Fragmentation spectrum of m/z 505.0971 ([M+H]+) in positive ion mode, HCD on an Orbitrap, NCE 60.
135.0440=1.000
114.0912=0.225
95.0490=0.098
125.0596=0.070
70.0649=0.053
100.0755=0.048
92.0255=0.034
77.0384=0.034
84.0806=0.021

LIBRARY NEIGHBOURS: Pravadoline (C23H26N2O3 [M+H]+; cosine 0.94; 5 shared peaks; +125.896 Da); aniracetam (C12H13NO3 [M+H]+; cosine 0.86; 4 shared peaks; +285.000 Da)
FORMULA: C23H25IN2O3
PRECURSOR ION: C23H26IN2O3+
FRAGMENTS: 135.0440 C8H7O2+; 114.0912 C6H12NO+; 100.0755 C5H10NO+; 95.0490 C6H7O+; 70.0649 C4H8N+
CLASS: Indoles and derivatives / Benzoylindoles
SMILES: COc1ccc(C(=O)c2c(C)n(CCN3CCOCC3)c3cc(I)ccc23)cc1
